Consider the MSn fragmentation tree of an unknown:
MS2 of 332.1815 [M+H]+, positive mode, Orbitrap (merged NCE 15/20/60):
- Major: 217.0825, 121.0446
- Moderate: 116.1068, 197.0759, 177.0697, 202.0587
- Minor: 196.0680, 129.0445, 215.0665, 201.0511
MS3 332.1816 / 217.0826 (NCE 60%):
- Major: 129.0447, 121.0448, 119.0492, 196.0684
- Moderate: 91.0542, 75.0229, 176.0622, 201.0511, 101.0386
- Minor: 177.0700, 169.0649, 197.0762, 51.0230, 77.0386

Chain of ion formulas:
C20H24F2NO+, minus C6H13NO gives C14H11F2+
1. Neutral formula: C20H23F2NO
2. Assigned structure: c1cc(C(C)(OCCN2CCCC2)c2ccc(F)cc2)ccc1F
